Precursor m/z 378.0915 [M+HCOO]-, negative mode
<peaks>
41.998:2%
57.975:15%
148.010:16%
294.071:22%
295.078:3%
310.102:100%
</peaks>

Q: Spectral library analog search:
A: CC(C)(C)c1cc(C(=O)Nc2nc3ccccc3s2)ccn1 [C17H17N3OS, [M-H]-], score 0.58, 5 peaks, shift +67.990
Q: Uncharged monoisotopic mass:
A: 333.0936
Q: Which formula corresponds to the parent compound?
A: C19H15N3OS
Q: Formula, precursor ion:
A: C20H16N3O3S-
Q: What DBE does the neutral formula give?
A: 14
Q: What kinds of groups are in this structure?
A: amide, nitrile, thioether, benzene ring, pyridine
Q: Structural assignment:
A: Cc1ccc(NC(=O)CSc2nc3ccccc3cc2C#N)cc1
Q: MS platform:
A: Orbitrap ID-X, MSn scans merged into one pseudo-MS2
Q: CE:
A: merged NCE 15/20/40/60
